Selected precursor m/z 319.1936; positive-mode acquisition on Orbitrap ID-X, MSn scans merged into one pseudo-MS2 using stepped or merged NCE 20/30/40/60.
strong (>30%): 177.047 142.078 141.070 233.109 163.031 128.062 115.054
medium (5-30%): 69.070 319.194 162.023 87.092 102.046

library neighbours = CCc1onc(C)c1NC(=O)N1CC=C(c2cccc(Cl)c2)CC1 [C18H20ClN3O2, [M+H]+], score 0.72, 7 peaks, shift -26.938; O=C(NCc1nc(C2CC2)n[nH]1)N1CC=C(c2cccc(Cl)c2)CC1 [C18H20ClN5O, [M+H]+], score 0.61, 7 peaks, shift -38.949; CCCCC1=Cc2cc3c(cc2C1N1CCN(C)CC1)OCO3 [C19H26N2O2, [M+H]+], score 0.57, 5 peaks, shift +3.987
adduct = [M+H]+
candidate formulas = C19H27ClN2 (+0.1 ppm), C16H30O4S (-0.5 ppm), C9H25ClF2N8 (+1.4 ppm), C17H31FS2 (+3.8 ppm); 10 CHNOPSFCl formulas within 5 ppm
formula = C19H27ClN2
fragments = 233.109 C15H18Cl+, 177.047 C11H10Cl+, 163.031 C10H8Cl+, 142.078 C11H10+, 141.070 C11H9+
diagnostic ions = 69.070 = prenyl cation
smiles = CC1(C)CCC(CN2CCNCC2)=C(c2ccc(Cl)cc2)C1
